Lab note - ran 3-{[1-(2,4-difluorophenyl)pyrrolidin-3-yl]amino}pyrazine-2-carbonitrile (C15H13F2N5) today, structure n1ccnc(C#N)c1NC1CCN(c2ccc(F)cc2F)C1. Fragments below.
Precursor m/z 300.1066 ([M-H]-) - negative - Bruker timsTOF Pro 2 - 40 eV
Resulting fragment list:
peaks = [(88.0190, 3, "C6H2N-"), (92.0248, 9, "C4H2N3-"), (93.0143, 12, "C6H2F-"), (105.0461, 3, "C6H5N2-"), (108.0254, 9, "C6H3FN-"), (113.0211, 5, "C6H3F2-"), (119.0357, 100, "C5H3N4-"), (128.0310, 53, "C6H4F2N-"), (132.0554, 5, "C7H6N3-"), (142.0468, 11, "C7H6F2N-"), (143.0321, 4), (143.0358, 12, "C7H3N4-"), (144.0436, 5, "C7H4N4-"), (157.0511, 5, "C8H5N4-"), (157.0570, 3), (159.0670, 8, "C8H7N4-"), (225.0556, 3, "C12H6FN4-"), (265.0740, 3, "C14H8FN5-"), (300.1075, 8, "C15H12F2N5-")]
Ion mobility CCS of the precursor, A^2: 169.4
